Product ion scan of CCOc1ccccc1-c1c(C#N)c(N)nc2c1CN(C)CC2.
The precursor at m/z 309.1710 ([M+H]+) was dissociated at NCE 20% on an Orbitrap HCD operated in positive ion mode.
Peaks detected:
309.1711,1.00(C18H21N4O+) 266.1288,0.65(C16H16N3O+) 176.0708,0.11 177.1022,0.06 105.0699,0.03(C8H9+)
